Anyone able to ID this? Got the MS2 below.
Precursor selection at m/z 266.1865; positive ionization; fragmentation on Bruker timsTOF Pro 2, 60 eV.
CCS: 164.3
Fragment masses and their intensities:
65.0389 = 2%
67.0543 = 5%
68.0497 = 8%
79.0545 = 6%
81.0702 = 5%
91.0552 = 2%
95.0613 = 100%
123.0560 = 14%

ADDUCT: [M+H]+
PRECURSOR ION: C14H24N3O2+
FORMULA: C14H23N3O2
RDBE: 5
SMILES: CC(C)C1OCCC1CNC(=O)Cc1cnn(C)c1
NAME: 2-(1-methyl-1H-pyrazol-4-yl)-N-{[(2R,3R)-2-(propan-2-yl)oxolan-3-yl]methyl}acetamide
